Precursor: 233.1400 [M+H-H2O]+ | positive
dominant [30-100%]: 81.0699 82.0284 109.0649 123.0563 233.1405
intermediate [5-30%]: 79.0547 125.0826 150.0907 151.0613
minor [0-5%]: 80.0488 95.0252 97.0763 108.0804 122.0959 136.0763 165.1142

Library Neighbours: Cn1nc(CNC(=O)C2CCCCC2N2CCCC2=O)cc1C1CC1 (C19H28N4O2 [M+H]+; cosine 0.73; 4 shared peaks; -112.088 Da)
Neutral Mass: 250.1430
Candidate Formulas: C12H18N4O2 (+1.2 ppm), C12H26OS2 (+3.1 ppm), C10H23N2O3P (-5.4 ppm), C11H23ClN2O2 (-6.1 ppm); 7 CHNOPSFCl formulas within 10 ppm
Formula: C12H18N4O2
Smiles: CC(O)(CC(=O)N1CC(n2ccnn2)C1)C1CC1
Name: 3-cyclopropyl-3-hydroxy-1-[3-(1H-1,2,3-triazol-1-yl)azetidin-1-yl]butan-1-one
Instrument: Bruker timsTOF Pro 2
Collision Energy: 20 eV
Ccs: 151.2
